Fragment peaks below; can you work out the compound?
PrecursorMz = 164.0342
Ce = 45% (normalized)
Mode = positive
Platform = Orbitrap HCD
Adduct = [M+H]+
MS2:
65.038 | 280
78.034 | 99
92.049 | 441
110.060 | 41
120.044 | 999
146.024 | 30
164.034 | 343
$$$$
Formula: C8H5NO3
Groups: carboxylic acid, pyridine, furan
Smiles: O=C(O)c1cc2cnccc2o1
